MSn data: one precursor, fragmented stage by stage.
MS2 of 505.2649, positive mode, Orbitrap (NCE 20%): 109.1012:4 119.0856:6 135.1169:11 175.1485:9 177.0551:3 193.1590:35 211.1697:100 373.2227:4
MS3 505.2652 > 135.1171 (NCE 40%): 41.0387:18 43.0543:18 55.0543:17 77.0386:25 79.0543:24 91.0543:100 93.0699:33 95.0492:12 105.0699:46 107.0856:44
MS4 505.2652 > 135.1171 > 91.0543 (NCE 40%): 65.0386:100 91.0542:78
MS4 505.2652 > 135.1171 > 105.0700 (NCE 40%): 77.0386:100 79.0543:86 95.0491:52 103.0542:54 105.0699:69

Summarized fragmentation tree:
C24H41O11+ -(C14H26O11)-> C10H15+ -(C3H8)-> C7H7+
C24H41O11+ -(C14H26O11)-> C10H15+ -(C2H6)-> C8H9+
1. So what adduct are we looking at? [M+H]+
2. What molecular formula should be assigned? C24H40O11
3. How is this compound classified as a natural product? Terpenoids; Apocarotenoids
4. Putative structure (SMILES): CC1=CC(=O)CC(C)(C)C1CCC(C)OC1OC(COC2OCC(O)C(O)C2O)C(O)C(O)C1O
5. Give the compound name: 2-Cyclohexen-1-one, 3,5,5-trimethyl-4-(3-((6-O-beta-D-xylopyranosyl-beta-D-glucopyranosyl)oxy)butyl)-
6. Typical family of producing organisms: Celastraceae
